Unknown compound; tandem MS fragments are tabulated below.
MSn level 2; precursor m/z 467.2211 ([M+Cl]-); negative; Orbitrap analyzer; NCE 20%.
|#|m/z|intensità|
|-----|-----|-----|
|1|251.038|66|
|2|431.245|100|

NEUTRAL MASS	432.2525
NEUTRAL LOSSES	ClH (hydrogen chloride) to 431.245
FORMULA	C26H32N4O2
SMILES	Cc1cc(C)cc(NC(=O)CN2CCC(C(=O)NCCc3c[nH]c4ccccc34)CC2)c1
